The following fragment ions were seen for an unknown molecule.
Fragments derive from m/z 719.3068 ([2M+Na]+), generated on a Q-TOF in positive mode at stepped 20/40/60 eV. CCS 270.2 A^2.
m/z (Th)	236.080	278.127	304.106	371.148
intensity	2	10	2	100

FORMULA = C20H20N4O2
SMILES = NC(=O)CN(Cc1ccccc1)c1cccc(NC(=O)c2ccc[nH]2)c1
NAME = N-{3-[benzyl(carbamoylmethyl)amino]phenyl}-1H-pyrrole-2-carboxamide
